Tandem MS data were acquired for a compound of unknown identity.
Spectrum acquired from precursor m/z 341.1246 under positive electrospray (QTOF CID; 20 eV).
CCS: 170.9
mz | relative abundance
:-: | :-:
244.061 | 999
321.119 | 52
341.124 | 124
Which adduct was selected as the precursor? [M+H]+
Formula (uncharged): C15H18F2N4OS
Predicted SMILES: Cc1nc(C)n(CC2CCCN2C(=O)c2ccsc2C(F)F)n1
